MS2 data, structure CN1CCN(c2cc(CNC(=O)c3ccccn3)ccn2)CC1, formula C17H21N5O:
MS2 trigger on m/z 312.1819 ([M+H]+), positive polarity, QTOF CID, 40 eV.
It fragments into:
dominant (over 30%) at m/z 176.083 [C9H10N3O+]; 255.125 [C14H15N4O+].
intermediate (5 to 30%) at m/z 149.096; 237.114 [C14H13N4+]; 202.099 [C11H12N3O+]; 80.051 [C5H6N+]; 133.077 [C8H9N2+].
minor (up to 5%) at m/z 134.084 [C8H10N2+]; 148.088 [C8H10N3+]; 132.069 [C8H8N2+]; 175.111; 121.077 [C7H9N2+]; 281.140 [C16H17N4O+].
